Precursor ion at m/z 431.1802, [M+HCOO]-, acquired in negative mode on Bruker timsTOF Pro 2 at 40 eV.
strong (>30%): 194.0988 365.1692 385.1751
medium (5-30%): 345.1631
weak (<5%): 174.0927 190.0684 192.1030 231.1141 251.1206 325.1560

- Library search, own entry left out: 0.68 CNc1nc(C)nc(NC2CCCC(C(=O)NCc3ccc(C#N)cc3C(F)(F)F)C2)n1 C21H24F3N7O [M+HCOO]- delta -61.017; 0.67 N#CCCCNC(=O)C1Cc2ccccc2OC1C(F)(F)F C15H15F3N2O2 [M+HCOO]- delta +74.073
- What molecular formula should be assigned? C19H25F3N2O3
- Interpreted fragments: 385.1751 C19H24F3N2O3-, 194.0988 C11H13FNO-, 190.0684 C8H10F2NO2-
- Ring/double-bond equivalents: 7
- Molecular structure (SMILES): CC(C)(C)C(=O)Nc1ccc(F)c(C(=O)NCC2(O)CCC(F)(F)CC2)c1
